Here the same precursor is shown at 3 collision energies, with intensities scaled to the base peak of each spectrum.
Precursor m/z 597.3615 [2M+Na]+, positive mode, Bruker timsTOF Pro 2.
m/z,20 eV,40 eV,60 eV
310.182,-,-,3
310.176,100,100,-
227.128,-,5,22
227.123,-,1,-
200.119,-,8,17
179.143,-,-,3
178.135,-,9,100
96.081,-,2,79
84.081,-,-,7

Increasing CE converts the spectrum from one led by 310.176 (C14H21N7Na+) to one led by 178.135 (C10H16N3+).
1. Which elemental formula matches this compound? C14H21N7
2. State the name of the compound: 1-cyclopropyl-5-({2-[(4-methyl-1H-pyrazol-1-yl)methyl]pyrrolidin-1-yl}methyl)-1H-1,2,3,4-tetrazole
3. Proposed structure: Cc1cnn(CC2CCCN2Cc2nnnn2C2CC2)c1
